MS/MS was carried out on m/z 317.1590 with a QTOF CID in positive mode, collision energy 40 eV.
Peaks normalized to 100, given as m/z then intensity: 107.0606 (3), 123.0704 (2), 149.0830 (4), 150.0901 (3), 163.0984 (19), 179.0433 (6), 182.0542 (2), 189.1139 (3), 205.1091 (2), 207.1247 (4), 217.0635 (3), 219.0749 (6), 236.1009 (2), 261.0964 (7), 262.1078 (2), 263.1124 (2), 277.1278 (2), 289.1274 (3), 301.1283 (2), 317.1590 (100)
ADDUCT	[M+H]+
FORMULA	C14H19F3N4O
SMILES	C1(Nc2cc(N3CC(C(F)(F)F)OC(C)(C)C3)ncn2)CC1
